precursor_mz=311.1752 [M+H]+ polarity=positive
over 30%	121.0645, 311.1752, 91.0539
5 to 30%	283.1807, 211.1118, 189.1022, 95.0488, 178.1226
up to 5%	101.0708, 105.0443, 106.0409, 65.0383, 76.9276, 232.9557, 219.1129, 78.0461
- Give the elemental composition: C19H22N2O2
- What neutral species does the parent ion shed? CO (carbon monoxide) to 283.1807
- Telltale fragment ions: 91.0539 = benzyl/tropylium
- What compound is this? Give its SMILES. COc1cccc(CN2CCN(Cc3ccccc3)C(=O)C2)c1
- Record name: 1-Benzyl-4-[(3-methoxyphenyl)methyl]piperazin-2-one
- Instrument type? Orbitrap ID-X
- Energy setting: NCE 15/20/30/60 merged
